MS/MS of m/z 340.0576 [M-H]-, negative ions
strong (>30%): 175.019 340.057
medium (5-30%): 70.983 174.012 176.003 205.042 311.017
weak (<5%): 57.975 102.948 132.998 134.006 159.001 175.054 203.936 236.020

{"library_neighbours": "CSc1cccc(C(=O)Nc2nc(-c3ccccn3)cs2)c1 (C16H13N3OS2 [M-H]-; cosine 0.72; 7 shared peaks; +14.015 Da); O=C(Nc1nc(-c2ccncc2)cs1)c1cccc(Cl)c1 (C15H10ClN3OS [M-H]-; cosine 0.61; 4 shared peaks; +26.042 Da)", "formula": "C17H15N3OS2", "fragments": "311.017 C15H9N3OS2-, 174.012 C8H4N3S-, 134.006 C7H4NS-", "smiles": "CCSc1ccc(C(=O)Nc2nc(-c3cccnc3)cs2)cc1", "name": "4-(ethylthio)-N-(4-(pyridin-3-yl)thiazol-2-yl)benzamide", "instrument": "Orbitrap ID-X", "collision_energy": "NCE 20/45/60 merged"}
